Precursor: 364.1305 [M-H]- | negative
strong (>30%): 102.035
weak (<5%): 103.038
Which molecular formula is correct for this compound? C20H19N3O4. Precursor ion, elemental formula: C20H18N3O4-. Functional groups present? carboxylic acid, amide, benzene ring. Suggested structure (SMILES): CC(CNC(=O)c1nn(Cc2ccccc2)c(=O)c2ccccc12)C(=O)O. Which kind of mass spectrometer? Bruker timsTOF Pro 2. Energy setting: 60 eV. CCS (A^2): 188.4.
